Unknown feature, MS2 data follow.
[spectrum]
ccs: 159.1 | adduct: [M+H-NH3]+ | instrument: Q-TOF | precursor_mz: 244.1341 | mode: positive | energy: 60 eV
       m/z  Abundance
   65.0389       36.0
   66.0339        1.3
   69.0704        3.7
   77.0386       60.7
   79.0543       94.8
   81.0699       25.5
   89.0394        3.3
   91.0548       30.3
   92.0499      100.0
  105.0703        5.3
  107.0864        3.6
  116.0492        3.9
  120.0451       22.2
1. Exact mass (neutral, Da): 260.1525
2. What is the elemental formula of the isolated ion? C15H18NO2+
3. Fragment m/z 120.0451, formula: C7H6NO+
4. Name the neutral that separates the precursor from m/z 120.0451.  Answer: C8H12O
5. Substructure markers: 77.0386 = phenyl
6. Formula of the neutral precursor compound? C15H20N2O2
7. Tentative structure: NC(=O)c1ccccc1NC(=O)CCC1CCCC1
